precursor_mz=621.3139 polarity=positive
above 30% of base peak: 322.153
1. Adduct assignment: [2M+Na]+
2. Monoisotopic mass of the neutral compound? 299.1634
3. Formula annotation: C17H21N3O2
4. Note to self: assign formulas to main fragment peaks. 322.153 C17H21N3NaO2+
5. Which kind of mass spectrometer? Bruker timsTOF Pro 2
6. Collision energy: 20/40/60 eV combined
7. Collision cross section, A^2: 257.9
